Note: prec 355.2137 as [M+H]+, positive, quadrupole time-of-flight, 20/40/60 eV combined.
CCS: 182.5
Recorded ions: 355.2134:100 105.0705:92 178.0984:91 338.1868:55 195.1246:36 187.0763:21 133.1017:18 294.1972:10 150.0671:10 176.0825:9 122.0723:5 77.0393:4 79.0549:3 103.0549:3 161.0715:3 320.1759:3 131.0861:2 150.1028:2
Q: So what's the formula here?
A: C20H26N4O2
Q: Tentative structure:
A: Cc1ccccc1CC(C)C(=O)N1CCC(c2nc(C(N)=O)c[nH]2)CC1
